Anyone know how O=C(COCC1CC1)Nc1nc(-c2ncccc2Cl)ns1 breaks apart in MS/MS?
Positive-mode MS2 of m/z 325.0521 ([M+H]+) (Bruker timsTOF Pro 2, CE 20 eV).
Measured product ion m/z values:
ABUNDANT: [271.0058 [C9H8ClN4O2S+] / 325.0527 [C13H14ClN4O2S+] / 225.0001]
LESS ABUNDANT: [213.0000 [C7H6ClN4S+] / 267.0472 [C11H12ClN4S+] / 252.9949 [C9H6ClN4OS+] / 187.0541]
LOW ABUNDANCE: [87.0271 / 283.0059 [C10H8ClN4O2S+]]
CCS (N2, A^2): 175.8
